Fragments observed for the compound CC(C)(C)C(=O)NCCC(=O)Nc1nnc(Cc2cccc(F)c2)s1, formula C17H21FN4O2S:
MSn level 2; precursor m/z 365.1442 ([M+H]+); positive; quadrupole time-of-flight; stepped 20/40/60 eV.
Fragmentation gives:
210.0504 [100], 156.1028 [87], 365.1457 [24], 114.0920 [11], 264.0614 [10], 109.0453 [5], 85.0654 [4], 193.0238 [3], 75.0016 [2]
Ion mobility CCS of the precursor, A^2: 188.3
